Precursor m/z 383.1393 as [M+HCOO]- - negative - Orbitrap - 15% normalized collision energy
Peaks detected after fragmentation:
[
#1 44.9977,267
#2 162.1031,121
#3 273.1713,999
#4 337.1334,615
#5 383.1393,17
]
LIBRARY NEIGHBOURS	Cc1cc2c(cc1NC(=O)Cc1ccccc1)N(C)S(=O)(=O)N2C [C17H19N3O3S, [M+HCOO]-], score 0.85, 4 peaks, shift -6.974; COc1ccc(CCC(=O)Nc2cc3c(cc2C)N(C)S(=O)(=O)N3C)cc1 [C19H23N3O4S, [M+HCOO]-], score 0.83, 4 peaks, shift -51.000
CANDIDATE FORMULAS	C15H22N4O3S (-0.5 ppm), C13H24FN2O5P (+1.2 ppm), C13H16F2N8O (-1.2 ppm), C18H18F4N2 (+1.4 ppm); 24 CHNOPSFCl formulas within 5 ppm
FORMULA	C15H22N4O3S
FRAGMENTS	337.1334 C15H21N4O3S-; 273.1713 C15H21N4O-; 162.1031 C9H12N3-
SMILES	Cc1cc2c(cc1NC(=O)NC1CCCC1)N(C)S(=O)(=O)N2C
